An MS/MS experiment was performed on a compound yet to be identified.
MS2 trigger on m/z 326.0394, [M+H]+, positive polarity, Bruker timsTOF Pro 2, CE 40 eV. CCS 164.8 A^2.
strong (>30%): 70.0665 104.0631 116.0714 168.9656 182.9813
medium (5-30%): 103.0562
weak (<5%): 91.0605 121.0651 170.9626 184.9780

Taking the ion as [M+H]+, the neutral mass is 326.0394 - 1.0073 = 325.0321 Da.
Elemental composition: C14H16BrNO3, +2.4 ppm, RDBE 7.
So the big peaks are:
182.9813 C8H8Br+, loss of C6H9NO3
168.9656 C7H6Br+, loss of C7H11NO3
116.0714 C5H10NO2+, loss of C9H7BrO
104.0631 C8H8+, loss of C6H9BrNO3
103.0562 C8H7+, loss of C6H10BrNO3
70.0665 C4H8N+, loss of C10H9BrO3; pyrrolinium (proline/pyrrolidine immonium)
Fragment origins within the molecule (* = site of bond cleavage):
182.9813 *CCc1ccc(Br)cc1
168.9656 *Cc1ccc(Br)cc1
116.0714 *N1CCCC1C(=O)O
104.0631 *CCc1ccc(*)cc1
Our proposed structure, O=C(O)C1CCCN1C(=O)CCc1ccc(Br)cc1, matches the formula C14H16BrNO3.
